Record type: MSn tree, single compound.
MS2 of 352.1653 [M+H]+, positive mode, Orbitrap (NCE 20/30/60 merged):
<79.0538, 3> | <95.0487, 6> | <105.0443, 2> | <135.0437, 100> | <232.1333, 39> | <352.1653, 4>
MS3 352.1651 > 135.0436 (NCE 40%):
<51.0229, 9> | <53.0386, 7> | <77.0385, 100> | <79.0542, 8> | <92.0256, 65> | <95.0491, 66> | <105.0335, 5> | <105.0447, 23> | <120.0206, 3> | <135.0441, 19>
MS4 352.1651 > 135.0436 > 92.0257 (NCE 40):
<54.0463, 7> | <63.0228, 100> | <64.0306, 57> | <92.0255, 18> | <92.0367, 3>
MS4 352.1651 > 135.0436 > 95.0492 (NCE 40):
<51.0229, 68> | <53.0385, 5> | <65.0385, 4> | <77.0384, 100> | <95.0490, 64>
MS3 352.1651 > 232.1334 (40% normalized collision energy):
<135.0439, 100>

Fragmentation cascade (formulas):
C20H22N3O3+ -(C12H15N3O)-> C8H7O2+ -(C2H3O)-> C6H4O+
C20H22N3O3+ -(C12H15N3O)-> C8H7O2+ -(C2O)-> C6H7O+
C20H22N3O3+ -(C6H4N2O)-> C14H18NO2+
Q: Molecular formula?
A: C20H21N3O3
Q: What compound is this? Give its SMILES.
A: c1ccc(C(=O)N2CCCC(COc3cc(C#N)ccn3)C2)c(OC)c1
